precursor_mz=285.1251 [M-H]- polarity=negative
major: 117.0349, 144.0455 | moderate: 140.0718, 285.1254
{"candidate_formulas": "C16H18N2O3 (+2.2 ppm), C14H20F2N2S (+3.0 ppm), C14H23O4P (-3.6 ppm), C15H23ClO3 (-4.2 ppm), C12H24ClFO4 (-8.2 ppm); 31 CHNOPSFCl formulas within 10 ppm", "formula": "C16H18N2O3", "fragments": "144.0455 C9H6NO-; 140.0718 C7H10NO2-", "groups": "amide, alcohol, benzene ring", "smiles": "CC(CO)(NC(=O)c1ocnc1-c1ccccc1)C1CC1", "instrument": "Bruker timsTOF Pro 2", "collision_energy": "stepped 20/40/60 eV", "ccs": "168.7"}
